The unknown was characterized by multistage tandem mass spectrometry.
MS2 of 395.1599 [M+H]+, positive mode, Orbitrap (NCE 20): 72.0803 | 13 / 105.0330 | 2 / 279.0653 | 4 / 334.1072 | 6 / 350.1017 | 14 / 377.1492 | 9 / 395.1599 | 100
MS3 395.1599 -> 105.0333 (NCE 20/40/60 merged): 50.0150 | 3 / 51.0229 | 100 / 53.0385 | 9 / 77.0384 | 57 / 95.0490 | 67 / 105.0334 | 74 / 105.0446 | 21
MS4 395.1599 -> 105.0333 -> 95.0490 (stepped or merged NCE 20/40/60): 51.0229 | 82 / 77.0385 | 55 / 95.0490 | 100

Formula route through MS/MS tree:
C22H23N2O5+ -(C15H18N2O4)-> C7H5O+
Question: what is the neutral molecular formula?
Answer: C22H22N2O5
Question: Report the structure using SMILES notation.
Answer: CN(C)CCN1C(=O)C(=O)C(=C(O)c2ccccc2)C1c1ccc2c(c1)OCO2
